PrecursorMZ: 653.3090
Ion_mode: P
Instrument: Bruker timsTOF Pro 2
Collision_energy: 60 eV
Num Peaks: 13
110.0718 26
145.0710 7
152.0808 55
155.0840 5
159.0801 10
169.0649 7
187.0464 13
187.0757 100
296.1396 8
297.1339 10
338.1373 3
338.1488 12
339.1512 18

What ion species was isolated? [2M+Na]+. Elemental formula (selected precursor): C34H42N6NaO6+. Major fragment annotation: 159.0801 C11H11O+, 152.0808 C7H10N3O+, 110.0718 C5H8N3+. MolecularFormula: C17H21N3O3. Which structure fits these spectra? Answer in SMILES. CC1Cc2ccccc2N1C(=O)CCCN1C(=O)CN(C)C1=O.
